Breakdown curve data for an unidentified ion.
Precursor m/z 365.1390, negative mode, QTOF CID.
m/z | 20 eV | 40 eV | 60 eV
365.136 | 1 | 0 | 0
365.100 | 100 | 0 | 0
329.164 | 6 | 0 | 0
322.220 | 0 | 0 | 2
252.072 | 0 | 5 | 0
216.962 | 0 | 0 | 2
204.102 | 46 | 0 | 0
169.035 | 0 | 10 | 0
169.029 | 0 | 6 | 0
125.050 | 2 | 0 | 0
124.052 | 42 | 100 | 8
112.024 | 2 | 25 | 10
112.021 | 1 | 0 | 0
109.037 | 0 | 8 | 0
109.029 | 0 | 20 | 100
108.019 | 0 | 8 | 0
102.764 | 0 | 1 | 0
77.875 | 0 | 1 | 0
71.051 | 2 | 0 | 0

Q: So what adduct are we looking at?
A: [M+Cl]-
Q: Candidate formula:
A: C17H22N4O3
Q: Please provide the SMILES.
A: COc1cc(NC(=O)NC(c2ccccc2)C(C)(C)CO)ncn1
